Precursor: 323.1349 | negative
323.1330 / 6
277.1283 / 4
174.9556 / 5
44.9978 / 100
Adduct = [M+HCOO]-
Candidate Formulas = C12H22O7 (+0.5 ppm), C8H19ClN8O (-1.2 ppm), C13H26O2S2 (-2.6 ppm), C13H18N4O3 (-4.3 ppm), C11H17F3N4O (+4.5 ppm); 8 CHNOPSFCl formulas within 5 ppm
Formula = C12H22O7
Class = Lipids and lipid-like molecules > Fatty Acyls > Fatty acyl glycosides
Smiles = C1(OCCCC(=O)CC)OC(CO)C(O)C(O)C1O
Instrument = Orbitrap ID-X
Collision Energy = merged NCE 15/20/60
